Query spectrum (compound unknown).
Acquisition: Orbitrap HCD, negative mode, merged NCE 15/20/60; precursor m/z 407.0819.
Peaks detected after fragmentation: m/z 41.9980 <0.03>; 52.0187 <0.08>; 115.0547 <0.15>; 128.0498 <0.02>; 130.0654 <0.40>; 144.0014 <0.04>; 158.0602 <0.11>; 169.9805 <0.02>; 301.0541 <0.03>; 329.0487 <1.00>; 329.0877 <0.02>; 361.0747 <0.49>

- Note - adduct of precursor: [M+HCOO]-
- Neutral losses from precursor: CH2O2 (formic acid from the adduct) to 361.0747
- Write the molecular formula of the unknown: C18H16ClFN2O3
- Structure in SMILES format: COC(=O)N1CCc2ccccc2C1C(=O)Nc1ccc(F)c(Cl)c1
